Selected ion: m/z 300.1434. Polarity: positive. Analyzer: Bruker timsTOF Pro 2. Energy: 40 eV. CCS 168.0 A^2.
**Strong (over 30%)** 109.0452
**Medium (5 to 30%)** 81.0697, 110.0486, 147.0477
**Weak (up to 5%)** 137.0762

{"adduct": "[M+H]+", "precursor_ion": "C15H23FNO2S+", "fragments": "147.0477 C6H11O2S+; 109.0452 C7H6F+; 81.0697 C6H9+", "formula": "C15H22FNO2S", "groups": "secondary amine; benzene ring; aryl fluoride", "smiles": "CCC(NCC1CCS(=O)(=O)CC1)c1ccccc1F", "name": "4-({[1-(2-fluorophenyl)propyl]amino}methyl)-1lambda6-thiane-1,1-dione"}
